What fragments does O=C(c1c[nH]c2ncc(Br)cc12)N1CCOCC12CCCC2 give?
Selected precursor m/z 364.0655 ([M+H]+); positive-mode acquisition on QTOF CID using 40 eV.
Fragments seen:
# m/z | intensidade | atribuição
79.055 | 0.02 | C6H7+
81.072 | 0.05 | C6H9+
118.053 | 0.09 | C7H6N2+
140.108 | 0.27 | C8H14NO+
147.055 | 0.02 | C8H7N2O+
195.962 | 0.09 | C7H5BrN2+
196.972 | 0.26 | C7H6BrN2+
209.984 | 0.04 | 
222.951 | 0.34 | C8H4BrN2O+
224.967 | 1.00 | C8H6BrN2O+
225.953 | 0.02 | 
252.987 | 0.02 | 
265.988 | 0.02 | 
364.066 | 0.34 | C16H19BrN3O2+
